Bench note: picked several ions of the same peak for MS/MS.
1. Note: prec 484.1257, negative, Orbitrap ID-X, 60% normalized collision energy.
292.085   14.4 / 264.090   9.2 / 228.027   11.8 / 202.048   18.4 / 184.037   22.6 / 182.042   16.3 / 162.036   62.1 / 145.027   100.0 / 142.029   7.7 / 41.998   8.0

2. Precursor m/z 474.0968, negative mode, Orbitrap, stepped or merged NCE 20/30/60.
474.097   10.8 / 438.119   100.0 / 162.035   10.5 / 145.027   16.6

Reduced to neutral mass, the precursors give 439.1275 from 484.1257 as [M+HCOO]-; 439.1274 from 474.0968 as [M+Cl]-.
Q: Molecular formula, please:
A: C21H21ClF3N3O2
Q: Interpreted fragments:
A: from the [M+Cl]- precursor, 438.119 C21H20ClF3N3O2-; 145.027 C7H4F3-
Q: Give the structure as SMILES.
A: O=C(CNC(=O)c1cccc(C(F)(F)F)c1)NC1CCN(Cc2ccc(Cl)cc2)C1
Q: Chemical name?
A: CCR2 antagonist 4
